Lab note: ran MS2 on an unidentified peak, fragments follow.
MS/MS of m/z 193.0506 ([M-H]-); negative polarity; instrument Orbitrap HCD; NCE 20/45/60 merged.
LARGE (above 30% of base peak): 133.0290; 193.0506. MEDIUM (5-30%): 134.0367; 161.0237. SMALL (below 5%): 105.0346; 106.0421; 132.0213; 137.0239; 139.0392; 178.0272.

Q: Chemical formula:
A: C10H10O4
Q: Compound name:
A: Methyl caffeate
Q: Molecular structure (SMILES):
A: COC(=O)C=Cc1ccc(O)c(O)c1
Q: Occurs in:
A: Actaea racemosa, Phellodendron chinense, Phellodendron amurense and 20 more
